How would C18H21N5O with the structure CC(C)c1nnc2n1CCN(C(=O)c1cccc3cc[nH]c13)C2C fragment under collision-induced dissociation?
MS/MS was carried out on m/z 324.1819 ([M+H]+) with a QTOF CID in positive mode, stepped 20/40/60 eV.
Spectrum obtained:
HIGH (>30%)	116.0500	144.0450	324.1830
MID (5-30%)	89.0392	138.1030	165.1138	181.1452
LOW (<5%)	122.0718	123.0794	143.0614	187.0870	213.1028
